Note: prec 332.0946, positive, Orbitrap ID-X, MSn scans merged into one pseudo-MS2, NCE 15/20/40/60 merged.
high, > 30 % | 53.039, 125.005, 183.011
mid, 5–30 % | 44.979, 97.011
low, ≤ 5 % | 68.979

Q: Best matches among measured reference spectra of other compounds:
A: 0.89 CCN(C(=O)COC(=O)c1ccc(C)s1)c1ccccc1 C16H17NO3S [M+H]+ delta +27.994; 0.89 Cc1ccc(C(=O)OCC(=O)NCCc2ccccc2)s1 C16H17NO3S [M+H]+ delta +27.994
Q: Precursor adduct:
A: [M+H]+
Q: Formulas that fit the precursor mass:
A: C10H12ClF2N9 (+0.3 ppm), C17H17NO4S (-1.5 ppm), C15H11F2N5O2 (-2.3 ppm); 34 CHNOPSFCl formulas within 5 ppm
Q: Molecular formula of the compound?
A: C17H17NO4S
Q: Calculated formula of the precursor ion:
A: C17H18NO4S+
Q: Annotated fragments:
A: 183.011 C8H7O3S+, 125.005 C6H5OS+, 97.011 C5H5S+
Q: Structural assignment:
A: Cc1ccc2c(c1)N(C(=O)COC(=O)c1ccc(C)s1)CCO2
